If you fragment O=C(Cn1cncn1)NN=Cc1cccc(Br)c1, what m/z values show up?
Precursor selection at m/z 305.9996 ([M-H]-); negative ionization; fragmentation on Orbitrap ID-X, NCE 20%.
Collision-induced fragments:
mz,intensity
305.9986,100
277.9926,5
196.9712,3
168.9649,5
125.0461,10
108.0197,14
78.9183,7
68.0248,30
41.9980,5
